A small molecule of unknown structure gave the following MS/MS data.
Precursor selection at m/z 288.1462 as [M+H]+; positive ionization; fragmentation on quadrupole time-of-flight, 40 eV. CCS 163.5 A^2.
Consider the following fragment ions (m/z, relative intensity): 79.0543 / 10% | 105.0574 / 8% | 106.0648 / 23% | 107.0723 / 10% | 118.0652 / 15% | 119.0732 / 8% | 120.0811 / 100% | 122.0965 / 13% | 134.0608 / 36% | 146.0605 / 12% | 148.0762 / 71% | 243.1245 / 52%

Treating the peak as [M+H]+ leaves a neutral of 288.1462 - 1.0073 = 287.1389 Da.
18 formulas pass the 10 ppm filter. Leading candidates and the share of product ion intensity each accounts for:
C11H18FN5O3 -1.5 ppm, 84%
C14H17N5O2 +2.4 ppm, 87%
C9H18ClN9 +5.4 ppm, 83%
C14H17N5O2 was retained as the molecular formula: +2.4 ppm, RDBE 9, best fragment agreement.
What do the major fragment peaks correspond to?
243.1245 C13H15N4O+, loss of formamide (or NH3 + CO) (CH3NO)
148.0762 C9H10NO+, loss of C5H8N4O
134.0608 C8H8NO+, loss of C6H10N4O
120.0811 C8H10N+, loss of C6H8N4O2
106.0648 C7H8N+, loss of C7H10N4O2
Hence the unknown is CN(C)c1cccc(C(=O)Nc2cnn(CC(N)=O)c2)c1, corresponding to C14H17N5O2.
Some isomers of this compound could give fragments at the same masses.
